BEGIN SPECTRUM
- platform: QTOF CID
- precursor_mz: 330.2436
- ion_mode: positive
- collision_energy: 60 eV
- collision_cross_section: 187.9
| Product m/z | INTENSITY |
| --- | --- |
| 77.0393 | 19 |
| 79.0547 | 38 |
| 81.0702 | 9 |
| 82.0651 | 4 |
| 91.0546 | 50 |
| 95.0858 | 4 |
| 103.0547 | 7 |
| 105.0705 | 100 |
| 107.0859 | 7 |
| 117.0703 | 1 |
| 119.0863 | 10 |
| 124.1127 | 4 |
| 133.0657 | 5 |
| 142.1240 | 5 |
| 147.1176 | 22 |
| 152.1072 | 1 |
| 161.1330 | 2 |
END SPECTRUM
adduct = [M+H]+
formula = C21H31NO2
smiles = CC(C)Cc1ccc(CCC(=O)N2C3CCC2CC(CO)C3)cc1
